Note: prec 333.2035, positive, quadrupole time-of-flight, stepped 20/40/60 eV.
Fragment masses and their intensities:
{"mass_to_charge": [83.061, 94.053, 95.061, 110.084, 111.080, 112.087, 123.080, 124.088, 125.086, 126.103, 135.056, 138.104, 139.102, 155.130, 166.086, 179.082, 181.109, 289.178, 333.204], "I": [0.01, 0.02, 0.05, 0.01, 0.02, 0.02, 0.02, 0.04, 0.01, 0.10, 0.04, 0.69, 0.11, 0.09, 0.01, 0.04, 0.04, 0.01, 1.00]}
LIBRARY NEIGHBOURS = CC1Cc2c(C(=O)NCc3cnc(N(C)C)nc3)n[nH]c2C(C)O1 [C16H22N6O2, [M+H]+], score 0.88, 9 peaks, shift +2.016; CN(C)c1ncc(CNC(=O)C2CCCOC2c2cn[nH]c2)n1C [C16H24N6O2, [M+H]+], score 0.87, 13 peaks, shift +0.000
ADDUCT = [M+H]+
CANDIDATE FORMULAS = C16H24N6O2 (+0.5 ppm), C16H32N2OS2 (+1.9 ppm), C21H29FS (-3.5 ppm), C24H25F (+6.6 ppm), C18H30F2OS (-7.0 ppm); 25 CHNOPSFCl formulas within 10 ppm
FORMULA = C16H24N6O2
SMILES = CC1Cc2c(C(=O)NCc3cnc(N(C)C)n3C)n[nH]c2C(C)O1
